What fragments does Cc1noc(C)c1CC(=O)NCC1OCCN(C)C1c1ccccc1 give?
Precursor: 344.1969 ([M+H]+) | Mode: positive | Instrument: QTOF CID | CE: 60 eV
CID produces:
82.066 18 C5H8N+
91.055 85 C7H7+
96.045 12 C5H6NO+
99.069 14 C5H9NO+
105.071 15 C8H9+
110.061 78 C6H8NO+
115.055 52 C9H7+
117.071 33 C9H9+
128.063 13 C10H8+
130.066 29 C9H8N+
131.073 35 C9H9N+
132.081 19 C9H10N+
138.056 22 C7H8NO2+
144.082 100 C10H10N+
146.097 30 C10H12N+
147.105 29 C10H13N+
157.090 12 C11H11N+
158.098 27 C11H12N+
174.092 16 C11H12NO+
CCS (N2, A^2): 174.0
